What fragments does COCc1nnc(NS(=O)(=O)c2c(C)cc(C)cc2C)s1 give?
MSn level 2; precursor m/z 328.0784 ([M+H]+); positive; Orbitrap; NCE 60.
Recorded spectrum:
Tall [above 30% of base peak]: 91.0538 119.0851 [C9H11+]. Medium [5-30%]: 117.0695 [C9H9+]. Short [below 5%]: 79.0539 93.0695 103.0538 [C8H7+] 104.0617 [C8H8+] 137.0957 147.0913.
